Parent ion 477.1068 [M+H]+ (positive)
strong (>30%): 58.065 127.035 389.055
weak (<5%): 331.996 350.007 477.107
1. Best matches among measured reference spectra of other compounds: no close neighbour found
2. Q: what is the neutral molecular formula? C18H22F2N4O5S2
3. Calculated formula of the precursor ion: C18H23F2N4O5S2+
4. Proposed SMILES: CC(Oc1cc(NS(=O)(=O)N2CCC2)nc(SCc2cccc(F)c2F)n1)C(O)CO
5. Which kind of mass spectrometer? Orbitrap ID-X
6. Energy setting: NCE 20/30/60 merged
